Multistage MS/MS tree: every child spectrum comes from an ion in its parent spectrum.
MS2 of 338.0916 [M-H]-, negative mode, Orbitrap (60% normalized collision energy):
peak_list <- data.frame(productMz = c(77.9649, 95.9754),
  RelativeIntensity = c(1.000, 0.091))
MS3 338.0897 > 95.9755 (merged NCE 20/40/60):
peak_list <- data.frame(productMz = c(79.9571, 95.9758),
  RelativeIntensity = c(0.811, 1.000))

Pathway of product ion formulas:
C12H20NO8S- -(C12H18O5)-> H2NO3S-
Which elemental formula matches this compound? C12H21NO8S. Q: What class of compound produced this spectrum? Organoheterocyclic compounds / Dioxolopyrans. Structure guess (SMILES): S(N)(=O)(=O)OCC12OCC3OC(C)(C)OC3C1OC(C)(C)O2. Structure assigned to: topiramate.
